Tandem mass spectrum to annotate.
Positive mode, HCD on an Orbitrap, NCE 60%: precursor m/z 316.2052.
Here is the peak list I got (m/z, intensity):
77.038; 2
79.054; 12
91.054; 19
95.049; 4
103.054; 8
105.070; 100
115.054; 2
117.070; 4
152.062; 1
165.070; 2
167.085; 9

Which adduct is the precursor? [M+H]+. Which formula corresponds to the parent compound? C23H25N. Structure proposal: CC(NCCC(c1ccccc1)c1ccccc1)c1ccccc1. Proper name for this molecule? fendiline.
